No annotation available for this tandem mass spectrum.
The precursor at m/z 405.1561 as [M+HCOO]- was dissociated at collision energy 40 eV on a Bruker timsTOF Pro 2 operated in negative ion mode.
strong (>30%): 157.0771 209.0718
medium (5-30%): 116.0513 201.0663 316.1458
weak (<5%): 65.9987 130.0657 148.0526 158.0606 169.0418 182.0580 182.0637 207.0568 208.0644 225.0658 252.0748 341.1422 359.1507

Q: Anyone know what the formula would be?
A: C21H20N4O2
Q: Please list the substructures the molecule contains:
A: amide; benzene ring; pyrazole
Q: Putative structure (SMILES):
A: Cc1ccccc1-n1cc(C(=O)N2Cc3ccccc3CC2C(N)=O)cn1
